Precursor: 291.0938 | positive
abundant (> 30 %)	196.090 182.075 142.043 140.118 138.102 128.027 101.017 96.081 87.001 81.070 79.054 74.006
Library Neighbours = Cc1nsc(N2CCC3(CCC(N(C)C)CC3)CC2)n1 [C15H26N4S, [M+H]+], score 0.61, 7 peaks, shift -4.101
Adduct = [M+H]+
Neutral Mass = 290.0871
Formula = C10H18N4O2S2
Precursor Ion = C10H19N4O2S2+
Smiles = Cc1nsc(N2CCCCC2CNS(C)(=O)=O)n1
Instrument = Orbitrap ID-X
Collision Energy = NCE 60%
